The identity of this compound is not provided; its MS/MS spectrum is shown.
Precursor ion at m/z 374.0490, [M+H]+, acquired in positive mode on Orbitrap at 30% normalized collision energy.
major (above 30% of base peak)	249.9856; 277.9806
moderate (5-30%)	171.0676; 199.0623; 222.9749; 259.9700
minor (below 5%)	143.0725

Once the [M+H]+ adduct is accounted for, M = 374.0490 - 1.0073 = 373.0417 Da.
The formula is C17H16BrN3O2 (-2.3 ppm, RDBE 11).
Observed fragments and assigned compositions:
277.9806 C12H9BrNO2+, loss of C5H8N2
259.9700 C12H7BrNO+, loss of C5H10N2O
249.9856 C11H9BrNO+, loss of C6H8N2O
199.0623 C12H9NO2+, loss of C5H8BrN2
171.0676 C11H9NO+, loss of C6H8BrN2O
Everything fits N-(3-bromophenyl)-5-[(3,5-dimethyl-1H-pyrazol-1-yl)methyl]-2-furamide, C17H16BrN3O2, SMILES c1(C)cc(C)n(Cc2ccc(C(=O)Nc3cccc(Br)c3)o2)n1.
